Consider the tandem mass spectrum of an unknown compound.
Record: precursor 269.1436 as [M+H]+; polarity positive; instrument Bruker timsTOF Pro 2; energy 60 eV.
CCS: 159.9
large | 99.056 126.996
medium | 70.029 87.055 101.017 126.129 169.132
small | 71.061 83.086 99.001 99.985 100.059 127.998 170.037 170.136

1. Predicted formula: C12H20N4OS
2. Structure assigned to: 1-[2-(2-methylpiperidin-1-yl)ethyl]-3-(1,3-thiazol-2-yl)urea
3. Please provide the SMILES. CC1CCCCN1CCNC(=O)Nc1nccs1
